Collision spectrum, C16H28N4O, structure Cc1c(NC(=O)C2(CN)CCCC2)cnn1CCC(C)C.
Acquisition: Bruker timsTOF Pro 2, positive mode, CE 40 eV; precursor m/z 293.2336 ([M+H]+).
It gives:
168.150,100% (C9H18N3+); 98.072,23% (C4H8N3+); 81.045,14% (C4H5N2+); 246.197,12% (C15H24N3+); 95.061,10% (C5H7N2+); 98.097,10% (C6H12N+); 81.071,8% (C6H9+); 97.065,6% (C6H9O+)
